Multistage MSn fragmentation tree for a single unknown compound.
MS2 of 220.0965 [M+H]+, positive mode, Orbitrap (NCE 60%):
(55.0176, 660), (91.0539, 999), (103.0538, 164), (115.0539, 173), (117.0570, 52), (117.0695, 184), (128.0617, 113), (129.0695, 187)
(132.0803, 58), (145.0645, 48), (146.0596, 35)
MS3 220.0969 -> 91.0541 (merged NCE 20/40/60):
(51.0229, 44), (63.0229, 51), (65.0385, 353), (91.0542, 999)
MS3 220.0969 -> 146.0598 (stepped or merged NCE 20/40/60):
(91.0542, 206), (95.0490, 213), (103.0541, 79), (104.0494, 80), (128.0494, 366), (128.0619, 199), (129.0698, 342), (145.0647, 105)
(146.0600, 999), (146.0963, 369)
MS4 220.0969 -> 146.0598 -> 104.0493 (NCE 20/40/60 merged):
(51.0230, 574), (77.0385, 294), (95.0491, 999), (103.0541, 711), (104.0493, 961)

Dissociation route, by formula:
C12H14NO3+ -(C5H7NO3)-> C7H7+
C12H14NO3+ -(C3H6O2)-> C9H8NO+ -(C2H2O)-> C7H6N+
1. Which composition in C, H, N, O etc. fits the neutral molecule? C12H13NO3
2. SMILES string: C1CC(C(=O)O)(c2ccccc2)CNC1=O
3. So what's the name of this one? 6-oxo-3-phenylpiperidine-3-carboxylic acid
